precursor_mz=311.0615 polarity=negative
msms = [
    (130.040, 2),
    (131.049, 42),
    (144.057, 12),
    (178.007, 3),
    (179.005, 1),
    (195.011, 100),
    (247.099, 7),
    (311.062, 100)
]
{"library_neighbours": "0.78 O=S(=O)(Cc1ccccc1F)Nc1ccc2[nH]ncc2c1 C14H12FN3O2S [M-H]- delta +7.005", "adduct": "[M-H]-", "neutral_mass": "312.0681", "candidate_formulas": "C11H15ClF2N2O4 (-0.2 ppm), C15H12N4O2S (+2.2 ppm), C12H10F6N2O (-3.1 ppm); 74 CHNOPSFCl formulas within 10 ppm", "formula": "C15H12N4O2S", "fragments": "195.011 C7H5N3O2S-", "smiles": "N#Cc1ccccc1CS(=O)(=O)Nc1ccc2[nH]ncc2c1", "name": "1-(2-cyanophenyl)-N-(1H-indazol-5-yl)methanesulfonamide", "instrument": "Bruker timsTOF Pro 2", "collision_energy": "20 eV", "ccs": "169.1"}
